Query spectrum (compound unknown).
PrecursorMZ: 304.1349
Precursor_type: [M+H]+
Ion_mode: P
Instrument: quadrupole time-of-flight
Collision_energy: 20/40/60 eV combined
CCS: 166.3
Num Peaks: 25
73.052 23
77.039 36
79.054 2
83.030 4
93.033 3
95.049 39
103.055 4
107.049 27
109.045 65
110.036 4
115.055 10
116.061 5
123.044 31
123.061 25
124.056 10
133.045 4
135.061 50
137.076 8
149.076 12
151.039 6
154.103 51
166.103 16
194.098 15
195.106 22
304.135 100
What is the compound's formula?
C17H18FNO3
functional_groups:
amide, phenol, benzene ring, aryl fluoride
Structure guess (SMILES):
O=C(COc1ccccc1O)NCCCc1cccc(F)c1
